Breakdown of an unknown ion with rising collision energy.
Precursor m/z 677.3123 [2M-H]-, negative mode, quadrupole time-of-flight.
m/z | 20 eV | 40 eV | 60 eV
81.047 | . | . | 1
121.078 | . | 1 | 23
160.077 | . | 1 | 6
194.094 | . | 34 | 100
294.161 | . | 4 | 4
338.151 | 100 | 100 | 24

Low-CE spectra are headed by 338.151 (C19H20N3O3-); high-CE spectra are headed by 194.094 (C9H12N3O2-).
Formula: C19H21N3O3
Smiles: Cn1cncc1C1CN(C(=O)C2CCc3ccccc32)CC1C(=O)O
